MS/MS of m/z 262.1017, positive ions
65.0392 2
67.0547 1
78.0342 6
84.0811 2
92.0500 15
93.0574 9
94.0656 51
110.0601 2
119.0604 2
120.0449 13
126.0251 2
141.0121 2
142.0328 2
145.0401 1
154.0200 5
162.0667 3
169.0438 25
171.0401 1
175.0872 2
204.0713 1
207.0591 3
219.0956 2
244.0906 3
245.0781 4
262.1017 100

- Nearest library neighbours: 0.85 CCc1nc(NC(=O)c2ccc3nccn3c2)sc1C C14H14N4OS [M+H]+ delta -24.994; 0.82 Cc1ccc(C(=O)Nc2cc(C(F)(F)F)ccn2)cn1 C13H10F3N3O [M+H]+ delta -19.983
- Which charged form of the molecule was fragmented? [M+H]+
- Which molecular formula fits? C13H15N3OS
- Notes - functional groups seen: amide; pyridine; thiazole
- Structure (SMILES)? c1(C)ccc(C(=O)Nc2nc(CC)c(C)s2)cn1
- Instrument: Bruker timsTOF Pro 2
- Collision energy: 20/40/60 eV combined
- Collision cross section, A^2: 162.1
